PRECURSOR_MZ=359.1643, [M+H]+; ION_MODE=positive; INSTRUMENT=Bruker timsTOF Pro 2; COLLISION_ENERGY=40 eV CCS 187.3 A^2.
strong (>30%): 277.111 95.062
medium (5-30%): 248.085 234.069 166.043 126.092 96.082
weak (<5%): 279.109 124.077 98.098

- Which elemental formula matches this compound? C19H23ClN4O
- Elucidated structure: Cn1ccnc1CN1CCC(C(=O)N2CCc3cc(Cl)ccc32)CC1
